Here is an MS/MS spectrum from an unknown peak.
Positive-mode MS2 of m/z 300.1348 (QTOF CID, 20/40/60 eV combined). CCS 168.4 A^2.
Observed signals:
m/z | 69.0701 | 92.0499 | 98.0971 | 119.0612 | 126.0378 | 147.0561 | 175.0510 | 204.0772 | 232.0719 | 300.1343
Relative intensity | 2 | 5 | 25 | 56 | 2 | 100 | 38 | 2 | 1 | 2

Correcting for [M+H-NH3]+, the parent compound comes out at 300.1348 + 16.0193 = 316.1541 Da.
Note: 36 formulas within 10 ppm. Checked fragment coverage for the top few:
C9H20N10OS -0.5 ppm, 99%
C16H20N4O3 +1.7 ppm, 99%
C14H25N2O4P -3.5 ppm, 99%
C11H21ClN8O +4.4 ppm, 99%
C10H21N8O2P +4.9 ppm, 99%
Equal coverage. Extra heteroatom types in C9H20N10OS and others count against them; C16H20N4O3 stands (+1.7 ppm, RDBE 9).
Consistent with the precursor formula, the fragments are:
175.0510 C9H7N2O2+, loss of C7H11NO
147.0561 C8H7N2O+, loss of C8H11NO2
119.0612 C7H7N2+, loss of C9H11NO3
98.0971 C6H12N+, loss of C10H6N2O3
92.0499 C6H6N+, loss of C10H12N2O3
Fragment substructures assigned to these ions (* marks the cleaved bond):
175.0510 *C(=O)Cn1c(=O)[nH]c2ccccc21
147.0561 *Cn1c(=O)[nH]c2ccccc21
98.0971 *CN(*)C1CCCC1
Match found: C16H20N4O3 / NC(=O)CN(C(=O)Cn1c(=O)[nH]c2ccccc21)C1CCCC1
